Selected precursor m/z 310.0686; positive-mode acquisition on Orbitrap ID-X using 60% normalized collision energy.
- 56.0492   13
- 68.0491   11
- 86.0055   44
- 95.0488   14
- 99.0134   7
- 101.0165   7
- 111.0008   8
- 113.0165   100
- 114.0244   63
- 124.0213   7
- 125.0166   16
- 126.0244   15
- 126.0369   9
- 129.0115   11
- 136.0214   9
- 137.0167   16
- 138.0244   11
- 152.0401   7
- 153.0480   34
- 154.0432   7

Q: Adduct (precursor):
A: [M+H]+
Q: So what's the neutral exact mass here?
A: 309.0606
Q: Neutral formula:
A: C13H15N3O2S2
Q: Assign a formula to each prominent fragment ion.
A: 153.0480 C7H9N2S+, 125.0166 C5H5N2S+, 114.0244 C4H6N2S+, 113.0165 C4H5N2S+, 86.0055 C3H4NS+
Q: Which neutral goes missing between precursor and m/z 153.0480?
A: C6H7NO2S
Q: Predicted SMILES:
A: c1ccccc1S(=O)(=O)NC1CCN(c2nccs2)C1
